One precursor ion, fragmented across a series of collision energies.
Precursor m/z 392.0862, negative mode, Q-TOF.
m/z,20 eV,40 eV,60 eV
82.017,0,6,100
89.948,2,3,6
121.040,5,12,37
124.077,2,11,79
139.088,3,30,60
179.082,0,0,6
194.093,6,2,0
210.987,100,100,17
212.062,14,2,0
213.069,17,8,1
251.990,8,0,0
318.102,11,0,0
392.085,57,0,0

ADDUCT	[M-H]-
FRAGMENTS	213.069 C9H13N2O2S-, 139.088 C7H11N2O-, 124.077 C7H10NO-, 121.040 C6H5N2O-
FORMULA	C16H19N5O3S2
SMILES	CC(C)(C)c1cc(NC(=O)CSc2nnc(NCc3ccco3)s2)on1
